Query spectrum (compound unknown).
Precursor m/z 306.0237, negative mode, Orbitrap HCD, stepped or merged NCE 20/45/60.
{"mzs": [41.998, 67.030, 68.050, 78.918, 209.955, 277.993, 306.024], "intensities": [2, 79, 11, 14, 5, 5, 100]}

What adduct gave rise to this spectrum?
[M-H]-
Identify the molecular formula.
C13H14BrN3O
Report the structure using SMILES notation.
CCn1nccc1C(=O)Nc1ccc(Br)c(C)c1
